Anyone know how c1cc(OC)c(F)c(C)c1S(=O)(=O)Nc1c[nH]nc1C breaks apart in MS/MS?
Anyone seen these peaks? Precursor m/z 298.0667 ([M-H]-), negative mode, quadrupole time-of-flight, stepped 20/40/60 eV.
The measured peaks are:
Medium: 119.051 [C8H7O-] 124.033 139.057 [C8H8FO-] 150.036 203.018 283.043 [C11H10FN3O3S-]
Large: 152.052 298.066 [C12H13FN3O3S-]
